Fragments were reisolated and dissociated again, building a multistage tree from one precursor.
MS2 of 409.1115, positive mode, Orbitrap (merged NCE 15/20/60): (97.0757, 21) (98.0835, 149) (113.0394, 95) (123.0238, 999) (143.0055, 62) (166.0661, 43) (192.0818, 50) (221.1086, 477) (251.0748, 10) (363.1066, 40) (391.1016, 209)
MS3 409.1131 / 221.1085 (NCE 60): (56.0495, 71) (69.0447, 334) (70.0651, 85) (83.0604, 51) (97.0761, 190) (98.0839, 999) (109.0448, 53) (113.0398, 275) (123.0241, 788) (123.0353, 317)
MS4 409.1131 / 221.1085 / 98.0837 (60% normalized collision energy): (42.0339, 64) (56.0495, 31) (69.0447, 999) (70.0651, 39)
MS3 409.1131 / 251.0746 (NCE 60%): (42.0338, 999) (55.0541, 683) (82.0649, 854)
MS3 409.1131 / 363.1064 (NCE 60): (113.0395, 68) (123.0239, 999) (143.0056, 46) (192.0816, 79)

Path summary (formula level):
C20H20ClF2N2O3+, minus C8H6ClFO2 gives C12H14FN2O+, minus C7H4FO gives C5H10N2+
C20H20ClF2N2O3+, minus C7H7FO3 gives C13H13ClFN2+
C20H20ClF2N2O3+, minus CH2O2 gives C19H18ClF2N2O+
{"adduct": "[M+H]+", "formula": "C20H19ClF2N2O3", "smiles": "C(O)(C(=O)N1CCCN(C(=O)c2ccc(F)cc2)CC1)c1ccc(Cl)cc1F"}
